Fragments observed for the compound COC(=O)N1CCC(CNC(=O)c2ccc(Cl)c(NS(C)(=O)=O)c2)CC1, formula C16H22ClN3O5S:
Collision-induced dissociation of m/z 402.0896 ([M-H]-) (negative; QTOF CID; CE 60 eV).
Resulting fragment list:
89.0265 7
90.0350 100 C6H4N-
98.9998 12
126.0115 9 C6H5ClN-
132.0329 16
140.0274 8 C7H7ClN-
145.0414 11 C8H5N2O-
154.0066 33 C7H5ClNO-
